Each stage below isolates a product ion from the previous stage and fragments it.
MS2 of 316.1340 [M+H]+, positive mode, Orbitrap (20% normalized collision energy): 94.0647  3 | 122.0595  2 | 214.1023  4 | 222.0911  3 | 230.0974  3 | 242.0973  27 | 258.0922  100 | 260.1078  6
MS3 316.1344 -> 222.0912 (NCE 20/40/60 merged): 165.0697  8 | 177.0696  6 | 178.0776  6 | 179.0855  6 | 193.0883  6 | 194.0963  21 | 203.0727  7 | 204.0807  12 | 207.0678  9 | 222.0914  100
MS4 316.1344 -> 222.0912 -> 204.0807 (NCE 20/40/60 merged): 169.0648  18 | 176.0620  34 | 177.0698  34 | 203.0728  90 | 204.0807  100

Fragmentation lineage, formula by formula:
C18H19FNO3+ -(C3H7FO2)-> C15H12NO+ -(H2O)-> C15H10N+
- Which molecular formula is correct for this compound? C18H18FNO3
- Inferred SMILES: O=C(Cc1ccc(F)cc1)Nc1cccc(C2OCCCO2)c1
